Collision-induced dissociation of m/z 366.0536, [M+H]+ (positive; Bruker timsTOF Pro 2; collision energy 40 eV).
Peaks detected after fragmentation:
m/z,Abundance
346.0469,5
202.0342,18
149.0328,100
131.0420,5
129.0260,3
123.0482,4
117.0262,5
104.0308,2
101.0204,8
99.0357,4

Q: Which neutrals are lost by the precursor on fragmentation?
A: FH (hydrogen fluoride) to 346.0469
Q: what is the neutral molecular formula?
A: C13H11F4N3O3S
Q: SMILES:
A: CS(=O)(=O)c1ccc(F)c(NC(=O)Cn2ccc(C(F)(F)F)n2)c1
